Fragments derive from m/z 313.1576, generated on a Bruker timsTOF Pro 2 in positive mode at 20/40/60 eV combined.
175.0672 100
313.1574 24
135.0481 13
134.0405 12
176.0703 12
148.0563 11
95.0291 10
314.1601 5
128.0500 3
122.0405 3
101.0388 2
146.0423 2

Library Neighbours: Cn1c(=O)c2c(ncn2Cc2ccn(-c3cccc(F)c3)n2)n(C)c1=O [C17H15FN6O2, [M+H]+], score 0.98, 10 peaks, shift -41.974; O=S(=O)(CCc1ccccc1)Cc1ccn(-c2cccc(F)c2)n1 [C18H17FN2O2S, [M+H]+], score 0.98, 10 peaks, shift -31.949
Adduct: [M+H]+
Formula: C16H17FN6
Groups: secondary amine; benzene ring; pyrazole; aryl fluoride
Smiles: Fc1cccc(-n2ccc(CNC3CCc4ncnn4C3)n2)c1
